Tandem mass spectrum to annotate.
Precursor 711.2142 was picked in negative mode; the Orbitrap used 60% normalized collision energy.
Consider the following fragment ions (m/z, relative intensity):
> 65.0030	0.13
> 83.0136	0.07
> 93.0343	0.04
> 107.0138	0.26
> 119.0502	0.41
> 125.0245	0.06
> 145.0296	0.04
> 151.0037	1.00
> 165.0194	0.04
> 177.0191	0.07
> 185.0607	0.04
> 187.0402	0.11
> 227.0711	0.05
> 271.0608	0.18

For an [M-H]- ion, the uncharged species has mass 711.2142 + 1.0073 = 712.2215 Da.
We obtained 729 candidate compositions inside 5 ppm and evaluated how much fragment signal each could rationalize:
C39H37ClF4O6 0.0 ppm, 100%
C32H40O18 0.0 ppm, 100%
C28H36F4N4O13 0.0 ppm, 100%
C38H32N8O5S -0.2 ppm, 100%
C38H37F4O7P +0.2 ppm, 100%
Rather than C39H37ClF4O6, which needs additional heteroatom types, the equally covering C32H40O18 is selected (0.0 ppm, RDBE 13).
Assigned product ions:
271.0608 C15H11O5-, loss of C17H28O13
151.0037 C7H3O4-, loss of C25H36O14
119.0502 C8H7O-, loss of C24H32O17
107.0138 C6H3O2-, loss of C26H36O16
65.0030 C4HO-, loss of C28H38O17
Substructure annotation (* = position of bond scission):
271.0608 *Oc1cc(O)c2c(c1)OC(c1ccc(O)cc1)CC2=O
119.0502 *CC(*)c1ccc(O)cc1
From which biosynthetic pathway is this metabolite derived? Shikimates and Phenylpropanoids / Flavonoids
Has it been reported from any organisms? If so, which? Camellia sinensis
Annotated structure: Theaflavanoside II (C32H40O18), O1C(COC2OCC(O)C(O)C2O)C(O)C(O)C(OC2OC(C)C(O)C(O)C2O)C1Oc1cc(O)c2c(c1)OC(c1ccc(O)cc1)CC2=O
